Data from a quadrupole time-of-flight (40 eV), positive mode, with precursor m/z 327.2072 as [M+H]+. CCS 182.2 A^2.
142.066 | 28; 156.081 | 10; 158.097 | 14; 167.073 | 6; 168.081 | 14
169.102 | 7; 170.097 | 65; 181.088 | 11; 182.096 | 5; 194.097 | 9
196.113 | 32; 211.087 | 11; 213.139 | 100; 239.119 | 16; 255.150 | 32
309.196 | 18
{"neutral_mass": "326.1994", "candidate_formulas": "C13H26N8S (-0.6 ppm), C20H26N2O2 (+1.5 ppm), C17H27FN2O3 (-2.0 ppm); 27 CHNOPSFCl formulas within 10 ppm", "formula": "C20H26N2O2", "fragments": "255.150 C16H19N2O+, 213.139 C14H17N2+, 170.097 C12H12N+", "smiles": "C(O)(CC(=O)N1CCC(c2cccc3cnccc23)CC1)C(C)C"}
